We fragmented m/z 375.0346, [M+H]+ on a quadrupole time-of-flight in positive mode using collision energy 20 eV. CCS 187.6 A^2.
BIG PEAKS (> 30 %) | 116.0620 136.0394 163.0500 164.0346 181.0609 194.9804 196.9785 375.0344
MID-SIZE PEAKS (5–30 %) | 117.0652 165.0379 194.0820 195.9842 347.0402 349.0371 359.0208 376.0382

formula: C17H15BrN2O3
rdbe: 11
smiles: COC(=O)c1ccc(C(=O)NC2(c3ccc(Br)cc3)CC2)nc1
name: methyl 6-{[1-(4-bromophenyl)cyclopropyl]carbamoyl}pyridine-3-carboxylate
